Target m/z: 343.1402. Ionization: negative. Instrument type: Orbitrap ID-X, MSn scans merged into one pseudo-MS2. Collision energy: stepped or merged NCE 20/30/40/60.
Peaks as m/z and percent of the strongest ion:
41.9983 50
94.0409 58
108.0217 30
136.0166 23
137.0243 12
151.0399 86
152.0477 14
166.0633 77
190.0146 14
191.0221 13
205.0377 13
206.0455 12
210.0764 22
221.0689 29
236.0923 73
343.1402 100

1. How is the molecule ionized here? [M-H]-
2. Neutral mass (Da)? 344.1485
3. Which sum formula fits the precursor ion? C17H19N4O4-
4. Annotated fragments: 236.0923 C12H14NO4-; 151.0399 C8H7O3-; 94.0409 C4H4N3-
5. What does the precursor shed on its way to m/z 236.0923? C5H5N3
6. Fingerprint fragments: 41.9983 = cyanate
7. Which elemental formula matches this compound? C17H20N4O4
8. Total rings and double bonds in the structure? 10
9. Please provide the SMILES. c1c(C(=O)NC2CN(c3cnccn3)C2)cc(OC)c(OC)c1OC
